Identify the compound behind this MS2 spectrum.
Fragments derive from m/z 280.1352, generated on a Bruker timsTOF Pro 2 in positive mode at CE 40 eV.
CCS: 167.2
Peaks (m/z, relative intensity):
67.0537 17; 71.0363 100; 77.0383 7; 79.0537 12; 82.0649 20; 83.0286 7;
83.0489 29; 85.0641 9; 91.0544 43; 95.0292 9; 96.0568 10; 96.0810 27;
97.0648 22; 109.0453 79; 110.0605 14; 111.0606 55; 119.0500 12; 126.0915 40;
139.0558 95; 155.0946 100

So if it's [M+H]+, the molecule itself is 280.1352 - 1.0073 = 279.1279 Da.
Elemental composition C15H18FNO3 (+3.1 ppm, RDBE 7), picked from 18 formulas within 10 ppm.
Major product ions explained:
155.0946 C8H13NO2+, loss of C7H6FO
139.0558 C8H8FO+, loss of C7H11NO2
126.0915 C7H12NO+, loss of C8H7FO2
111.0606 C7H8F+, loss of C8H11NO3
109.0453 C7H6F+, loss of C8H13NO3; fluorobenzyl
96.0810 C6H10N+, loss of C9H9FO3
91.0544 C7H7+, loss of C8H12FNO3
83.0489 C5H7O+, loss of C10H12FNO2
71.0363 C3H5NO+, loss of C12H14FO2
Annotated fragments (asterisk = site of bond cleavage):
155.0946 *CC(=O)N1CC2(CCOC2)C1
139.0558 *COc1cc(C)ccc1F
111.0606 *c1cc(C)ccc1F
109.0453 *c1cc(C)ccc1F
We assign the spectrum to 2-(2-fluoro-5-methylphenoxy)-1-{6-oxa-2-azaspiro[3.4]octan-2-yl}ethan-1-one, formula C15H18FNO3, SMILES Cc1ccc(F)c(OCC(=O)N2CC3(CCOC3)C2)c1.
